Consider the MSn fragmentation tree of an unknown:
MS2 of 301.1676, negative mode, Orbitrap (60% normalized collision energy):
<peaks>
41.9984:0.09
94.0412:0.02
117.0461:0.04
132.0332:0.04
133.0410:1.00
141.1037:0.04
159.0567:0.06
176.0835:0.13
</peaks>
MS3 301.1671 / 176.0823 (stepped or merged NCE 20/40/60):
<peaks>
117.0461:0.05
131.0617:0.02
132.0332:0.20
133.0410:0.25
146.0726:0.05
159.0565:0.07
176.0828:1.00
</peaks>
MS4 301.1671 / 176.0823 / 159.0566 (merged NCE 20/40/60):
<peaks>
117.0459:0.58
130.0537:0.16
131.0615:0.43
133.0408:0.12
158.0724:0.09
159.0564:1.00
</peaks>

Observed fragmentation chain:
C16H21N4O2-, minus C7H11NO gives C9H10N3O-, minus H3N gives C9H7N2O-
adduct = [M-H]-
formula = C16H22N4O2
smiles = O=C(CCC1CCNC1)NCCn1c(=O)[nH]c2ccccc21
